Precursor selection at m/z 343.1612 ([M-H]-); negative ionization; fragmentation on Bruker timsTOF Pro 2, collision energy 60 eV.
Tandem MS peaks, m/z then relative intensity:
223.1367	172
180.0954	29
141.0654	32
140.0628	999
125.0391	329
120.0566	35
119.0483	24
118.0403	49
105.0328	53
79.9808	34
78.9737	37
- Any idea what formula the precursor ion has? C15H24FN4O2S-
- Which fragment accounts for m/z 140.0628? C6H7FN3-
- Formula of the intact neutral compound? C15H25FN4O2S
- IHD? 5
- Resolved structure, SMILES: CCCCS(=O)(=O)N1CCC(CNc2ncnc(CC)c2F)C1
